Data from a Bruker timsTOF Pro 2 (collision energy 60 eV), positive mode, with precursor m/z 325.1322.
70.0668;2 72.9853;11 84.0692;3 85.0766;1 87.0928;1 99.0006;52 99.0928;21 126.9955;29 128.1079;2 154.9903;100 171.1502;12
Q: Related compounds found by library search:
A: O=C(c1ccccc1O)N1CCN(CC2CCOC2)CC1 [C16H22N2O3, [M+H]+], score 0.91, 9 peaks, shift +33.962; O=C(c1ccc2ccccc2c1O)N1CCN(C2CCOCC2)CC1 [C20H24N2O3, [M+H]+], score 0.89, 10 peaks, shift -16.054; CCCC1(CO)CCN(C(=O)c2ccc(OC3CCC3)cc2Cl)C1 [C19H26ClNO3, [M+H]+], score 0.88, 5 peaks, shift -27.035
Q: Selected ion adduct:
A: [M+H]+
Q: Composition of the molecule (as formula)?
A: C16H21ClN2O3
Q: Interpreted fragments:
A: 154.9903 C7H4ClO2+, 126.9955 C6H4ClO+, 99.0006 C5H4Cl+
Q: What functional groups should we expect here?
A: amide; phenol; tertiary amine; benzene ring; piperazine; aryl chloride
Q: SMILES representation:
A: O=C(c1ccc(Cl)cc1O)N1CCN(CC2CCOC2)CC1
Q: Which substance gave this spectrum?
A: 5-chloro-2-{4-[(oxolan-3-yl)methyl]piperazine-1-carbonyl}phenol
